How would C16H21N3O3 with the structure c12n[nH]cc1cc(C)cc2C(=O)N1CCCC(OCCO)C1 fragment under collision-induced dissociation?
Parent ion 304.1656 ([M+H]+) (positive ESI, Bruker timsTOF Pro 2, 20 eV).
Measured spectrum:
DOMINANT (30-100%) at m/z 159.056, 304.166.
INTERMEDIATE (5-30%) at m/z 84.082, 242.130.
